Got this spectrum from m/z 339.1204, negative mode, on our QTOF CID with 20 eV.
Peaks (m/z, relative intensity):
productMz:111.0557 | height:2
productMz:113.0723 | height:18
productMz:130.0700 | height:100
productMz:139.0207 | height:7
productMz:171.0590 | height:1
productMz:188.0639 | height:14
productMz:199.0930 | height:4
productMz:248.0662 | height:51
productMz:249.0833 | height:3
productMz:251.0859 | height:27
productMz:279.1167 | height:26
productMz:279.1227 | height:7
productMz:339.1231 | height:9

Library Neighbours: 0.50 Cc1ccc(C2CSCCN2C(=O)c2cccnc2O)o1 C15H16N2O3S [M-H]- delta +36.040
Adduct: [M-H]-
Formula: C16H24N2O2S2
Rdbe: 6
Smiles: CC1(C)CN(C(=O)NCCS(=O)Cc2ccccc2)CCS1
